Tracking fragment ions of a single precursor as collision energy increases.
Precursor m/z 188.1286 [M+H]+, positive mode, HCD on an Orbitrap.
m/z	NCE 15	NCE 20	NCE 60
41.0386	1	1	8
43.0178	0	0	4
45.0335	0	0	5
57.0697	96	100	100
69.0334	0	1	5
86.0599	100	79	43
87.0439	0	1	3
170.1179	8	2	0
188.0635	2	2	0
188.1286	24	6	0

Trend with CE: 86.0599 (C4H8NO+) dominant early, 57.0697 (C4H9+) dominant late.
{"fragments": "86.0599 C4H8NO+; 57.0697 C4H9+", "formula": "C9H17NO3", "smiles": "CC(C)(C)C(=O)NCCCC(=O)O", "name": "Pivagabine"}
